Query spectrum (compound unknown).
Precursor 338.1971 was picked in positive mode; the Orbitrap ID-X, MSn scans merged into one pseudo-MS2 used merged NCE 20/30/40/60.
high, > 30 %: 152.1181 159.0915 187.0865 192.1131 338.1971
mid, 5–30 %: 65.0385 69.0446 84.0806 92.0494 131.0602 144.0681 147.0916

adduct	[M+H]+
fragments	192.1131 C10H14N3O+; 187.0865 C11H11N2O+; 159.0915 C10H11N2+; 152.1181 C8H14N3+; 84.0806 C5H10N+
diagnostic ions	84.0806 = tetrahydropyridinium (piperidine type)
formula	C19H23N5O
groups	amide; benzene ring; piperidine; imidazole
smiles	CCc1nc2ccccc2n1CC(=O)N1CCCCC1c1ncc[nH]1
